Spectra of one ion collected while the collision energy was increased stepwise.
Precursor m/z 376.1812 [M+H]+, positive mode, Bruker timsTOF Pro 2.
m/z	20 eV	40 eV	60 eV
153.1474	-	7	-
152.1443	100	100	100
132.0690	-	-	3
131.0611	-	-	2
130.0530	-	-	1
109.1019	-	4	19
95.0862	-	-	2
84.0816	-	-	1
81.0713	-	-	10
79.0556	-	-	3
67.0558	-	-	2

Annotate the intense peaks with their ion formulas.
152.1443 C10H18N+; 109.1019 C8H13+; 81.0713 C6H9+
Write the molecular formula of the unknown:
C18H25N5O2S
2D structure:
c1cc(-n2nnnc2CN2CCC3(CCCCC3)C2)ccc1S(C)(=O)=O
